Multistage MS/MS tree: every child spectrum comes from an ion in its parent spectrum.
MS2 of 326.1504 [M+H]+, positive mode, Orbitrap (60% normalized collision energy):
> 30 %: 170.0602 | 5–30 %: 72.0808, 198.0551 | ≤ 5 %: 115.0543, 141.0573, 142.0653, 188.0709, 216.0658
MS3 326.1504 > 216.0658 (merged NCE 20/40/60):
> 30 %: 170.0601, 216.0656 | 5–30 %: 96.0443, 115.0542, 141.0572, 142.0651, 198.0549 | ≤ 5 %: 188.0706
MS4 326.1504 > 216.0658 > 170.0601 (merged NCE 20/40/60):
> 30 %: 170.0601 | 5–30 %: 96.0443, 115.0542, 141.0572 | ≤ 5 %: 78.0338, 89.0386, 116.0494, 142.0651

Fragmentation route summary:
C18H20N3O3+ -(C6H10N2)-> C12H10NO3+ -(CH2O2)-> C11H8NO+
State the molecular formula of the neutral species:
C18H19N3O3
Best-matching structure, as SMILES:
CC1CN(C(=O)c2cccc(Oc3ccccn3)c2)CC(=O)N1C
